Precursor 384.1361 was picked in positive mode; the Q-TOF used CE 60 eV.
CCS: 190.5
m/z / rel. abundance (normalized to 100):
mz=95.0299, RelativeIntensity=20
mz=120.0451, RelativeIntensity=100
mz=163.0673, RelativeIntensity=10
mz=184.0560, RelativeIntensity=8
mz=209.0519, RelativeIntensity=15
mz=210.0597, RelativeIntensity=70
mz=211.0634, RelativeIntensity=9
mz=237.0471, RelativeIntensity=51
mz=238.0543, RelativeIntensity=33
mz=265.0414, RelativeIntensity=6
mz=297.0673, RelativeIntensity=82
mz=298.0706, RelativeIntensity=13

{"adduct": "[M+H]+", "neutral_mass": "383.1281", "fragments": "297.0673 C16H10FN2O3+, 265.0414 C15H6FN2O2+, 237.0471 C14H6FN2O+, 210.0597 C13H7FN2+, 209.0519 C13H6FN2+, 95.0299 C6H4F+", "formula": "C20H18FN3O4", "rdbe": "13", "smiles": "COC(=O)c1ccc2c(=O)n(-c3cccc(F)c3)c(N3CCOCC3)nc2c1", "name": "methyl 3-(3-fluorophenyl)-2-(morpholin-4-yl)-4-oxo-3,4-dihydroquinazoline-7-carboxylate"}
